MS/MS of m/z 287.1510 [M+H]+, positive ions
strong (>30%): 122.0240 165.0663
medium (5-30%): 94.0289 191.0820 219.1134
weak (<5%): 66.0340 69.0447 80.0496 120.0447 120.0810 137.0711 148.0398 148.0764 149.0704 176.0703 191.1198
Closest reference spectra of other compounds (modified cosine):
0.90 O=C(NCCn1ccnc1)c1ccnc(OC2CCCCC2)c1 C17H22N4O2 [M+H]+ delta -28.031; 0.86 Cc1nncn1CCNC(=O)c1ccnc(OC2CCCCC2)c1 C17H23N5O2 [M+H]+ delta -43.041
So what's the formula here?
C15H18N4O2
Annotate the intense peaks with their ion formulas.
219.1134 C12H15N2O2+; 191.0820 C10H11N2O2+; 165.0663 C8H9N2O2+; 122.0240 C6H4NO2+; 94.0289 C5H4NO+
Resolved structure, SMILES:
O=C(NCCn1ccnc1)c1ccnc(OC2CCC2)c1
Instrument:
Bruker timsTOF Pro 2
Energy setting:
40 eV
Collision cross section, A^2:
178.5
